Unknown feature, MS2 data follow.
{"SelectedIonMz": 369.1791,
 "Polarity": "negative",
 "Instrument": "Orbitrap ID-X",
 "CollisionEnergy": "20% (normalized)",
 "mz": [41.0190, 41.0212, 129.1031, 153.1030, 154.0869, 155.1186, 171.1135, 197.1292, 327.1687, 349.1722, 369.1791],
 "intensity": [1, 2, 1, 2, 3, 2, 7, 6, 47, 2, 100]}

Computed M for [M-H]-: 369.1791 + 1.0073 = 370.1864
Accurate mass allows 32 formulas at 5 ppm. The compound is C19H25F3N2O2 (-1.2 ppm, 7 rings plus double bonds).
Candidate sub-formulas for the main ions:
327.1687 C17H22F3N2O-, loss of ketene (C2H2O)
197.1292 C10H17N2O2-, loss of C9H7F3
171.1135 C8H15N2O2-, loss of C11H9F3
Rough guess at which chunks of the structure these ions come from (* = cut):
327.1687 *NC(C(=O)NC1CC(c2ccc(C(F)(F)F)cc2)C1)C(C)CC
171.1135 *NC(=O)C(NC(C)=O)C(C)CC
Verdict: c1(C2CC(NC(=O)C(NC(C)=O)C(C)CC)C2)ccc(C(F)(F)F)cc1 (formula C19H25F3N2O2).
